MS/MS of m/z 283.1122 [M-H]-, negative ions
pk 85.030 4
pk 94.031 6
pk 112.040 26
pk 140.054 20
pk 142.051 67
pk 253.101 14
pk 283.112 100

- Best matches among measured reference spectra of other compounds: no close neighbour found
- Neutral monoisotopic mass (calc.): 284.1195
- Which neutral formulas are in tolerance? C13H20N2O3S (0.0 ppm), C7H21N6O2PS (+3.7 ppm), C13H23ClF2S (+6.2 ppm), C9H19F2N4O2P (-6.7 ppm); 32 CHNOPSFCl formulas within 10 ppm
- Determine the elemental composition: C13H20N2O3S
- Which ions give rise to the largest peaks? 142.051 C6H8NO3-, 140.054 C7H10NS-, 112.040 C5H6NO2-
- Any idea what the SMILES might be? CC(C)(C)c1ncc(C(=O)NCC2(CO)COC2)s1
- Instrument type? Bruker timsTOF Pro 2
- Collision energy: 20 eV
- Collision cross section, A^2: 183.6
